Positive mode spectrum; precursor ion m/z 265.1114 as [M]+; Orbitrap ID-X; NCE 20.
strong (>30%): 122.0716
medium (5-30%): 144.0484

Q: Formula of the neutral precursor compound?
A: C12H17N4OS+
Q: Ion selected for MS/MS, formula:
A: C12H17N4OS+
Q: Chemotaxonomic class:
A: Organoheterocyclic compounds > Diazines > Pyrimidines and pyrimidine derivatives
Q: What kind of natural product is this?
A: Alkaloids / Nicotinic acid alkaloids
Q: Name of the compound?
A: thiamine
Q: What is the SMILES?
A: Cc1ncc(C[n+]2csc(CCO)c2C)c(N)n1
